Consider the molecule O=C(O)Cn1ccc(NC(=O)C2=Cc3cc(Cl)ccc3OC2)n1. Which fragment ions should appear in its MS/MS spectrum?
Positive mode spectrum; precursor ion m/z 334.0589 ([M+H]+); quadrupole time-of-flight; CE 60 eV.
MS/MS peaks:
101.040	26	C8H5+
102.047	36	C8H6+
114.047	21	C9H6+
122.036	25
149.016	60	C9H6Cl+
165.011	100	C9H6ClO+
193.006	8	C10H6ClO2+
256.028	14	C13H7ClN3O+
